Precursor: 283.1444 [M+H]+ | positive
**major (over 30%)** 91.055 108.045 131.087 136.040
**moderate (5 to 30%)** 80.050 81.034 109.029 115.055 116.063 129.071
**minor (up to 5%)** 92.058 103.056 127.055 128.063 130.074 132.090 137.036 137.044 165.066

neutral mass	282.1368
formula	C17H18N2O2
name	4-cyclopropyl-N-{[(1R,2R)-2-phenylcyclopropyl]methyl}-1,3-oxazole-5-carboxamide
smiles	O=C(NCC1CC1c1ccccc1)c1ocnc1C1CC1
instrument	Bruker timsTOF Pro 2
collision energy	40 eV
ccs	163.5
